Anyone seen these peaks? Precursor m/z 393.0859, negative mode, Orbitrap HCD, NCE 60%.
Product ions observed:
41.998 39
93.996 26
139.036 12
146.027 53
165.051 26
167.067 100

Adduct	[M+Cl]-
Formula	C16H20F2N2O3S
Smiles	CC1(c2ccc(F)c(F)c2)CC1C(=O)NC1CC(NS(C)(=O)=O)C1
